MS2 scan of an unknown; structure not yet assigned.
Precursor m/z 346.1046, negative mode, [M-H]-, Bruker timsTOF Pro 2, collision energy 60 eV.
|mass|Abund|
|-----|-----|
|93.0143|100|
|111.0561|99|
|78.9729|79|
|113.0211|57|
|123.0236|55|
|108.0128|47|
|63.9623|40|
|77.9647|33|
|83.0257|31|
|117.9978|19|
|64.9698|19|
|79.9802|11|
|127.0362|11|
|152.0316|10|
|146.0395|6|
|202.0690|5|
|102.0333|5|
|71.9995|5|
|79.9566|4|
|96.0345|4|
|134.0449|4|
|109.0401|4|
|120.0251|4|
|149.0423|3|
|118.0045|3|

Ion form [M-H]-; neutral M computed as 346.1046 + 1.0073 = 347.1119.
Against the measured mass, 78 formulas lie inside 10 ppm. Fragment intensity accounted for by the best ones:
C15H23FNO3PS -0.4 ppm, 91%
C14H19F2N3O3S +1.0 ppm, 100%
C8H20F2N7O2PS +4.0 ppm, 96%
C17H18FN3O2S +4.3 ppm, 99%
C10H26N3O4PS2 +4.7 ppm, 86%
A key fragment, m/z 79.9566, matches O3S- derived from C14H19F2N3O3S and has no counterpart in C17H18FN3O2S.
On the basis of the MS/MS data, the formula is C14H19F2N3O3S (+1.0 ppm; 6 rings and double bonds).
Consistent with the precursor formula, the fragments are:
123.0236 C2H7N2O2S-, loss of C12H11F2NO
113.0211 C6H3F2-, loss of C8H15N3O3S
111.0561 C5H7N2O-, loss of C9H11F2NO2S
108.0128 C2H6NO2S-, loss of C12H12F2N2O
93.0143 C6H2F-, loss of C8H16FN3O3S
78.9729 HNO2S-, loss of C14H17F2N2O
63.9623 O2S-, loss of C14H18F2N3O
Spectrum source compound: CN(C)S(=O)(=O)NC1CCCN(Cc2ccc(F)cc2F)C1=O, C14H19F2N3O3S.
